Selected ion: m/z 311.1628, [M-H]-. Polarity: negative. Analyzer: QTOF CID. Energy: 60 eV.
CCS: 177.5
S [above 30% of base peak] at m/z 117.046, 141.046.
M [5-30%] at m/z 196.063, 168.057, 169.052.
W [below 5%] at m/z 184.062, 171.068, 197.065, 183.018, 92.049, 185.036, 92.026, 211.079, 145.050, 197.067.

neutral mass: 312.1699
candidate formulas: C16H20N6O (+0.7 ppm), C14H29ClO5 (-0.9 ppm), C13H29FN2OS2 (-1.5 ppm), C15H30ClFOS (+3.5 ppm); 28 CHNOPSFCl formulas within 10 ppm
formula: C16H20N6O
fragments: 196.063 C10H6N5-
groups: alcohol, pyridine
smiles: OC(CNc1ccc2nnc(-c3ccncc3)n2n1)CC(C)C
